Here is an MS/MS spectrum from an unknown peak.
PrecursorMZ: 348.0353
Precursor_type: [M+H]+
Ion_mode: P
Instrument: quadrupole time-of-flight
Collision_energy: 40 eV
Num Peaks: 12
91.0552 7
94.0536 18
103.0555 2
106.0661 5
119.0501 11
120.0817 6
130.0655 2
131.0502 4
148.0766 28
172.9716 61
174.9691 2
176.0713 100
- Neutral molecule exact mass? 347.0269
- Formula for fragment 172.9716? C5H6BrN2+
- Name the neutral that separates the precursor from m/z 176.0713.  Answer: C5H5BrN2
- What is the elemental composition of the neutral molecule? C15H14BrN3O2
- Does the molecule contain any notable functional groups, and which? lactam, benzene ring, pyridine, aryl bromide
- Elucidated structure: C1Oc2ccc(C(C)Nc3cncc(Br)c3)cc2NC1=O
- Annotated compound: 6-{1-[(5-bromopyridin-3-yl)amino]ethyl}-3,4-dihydro-2H-1,4-benzoxazin-3-one
